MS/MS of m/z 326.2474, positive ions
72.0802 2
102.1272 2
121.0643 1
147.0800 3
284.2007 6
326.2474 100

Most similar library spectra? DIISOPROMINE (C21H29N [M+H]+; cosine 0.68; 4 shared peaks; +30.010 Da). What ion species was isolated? [M+H]+. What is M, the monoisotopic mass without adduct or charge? 325.2406. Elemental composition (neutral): C22H31NO. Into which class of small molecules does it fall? Benzenoids > Benzene and substituted derivatives > Diphenylmethanes. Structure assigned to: tolterodine. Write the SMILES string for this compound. Cc1ccc(O)c(C(CCN(C(C)C)C(C)C)c2ccccc2)c1. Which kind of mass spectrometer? Orbitrap ID-X. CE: 20% (normalized).
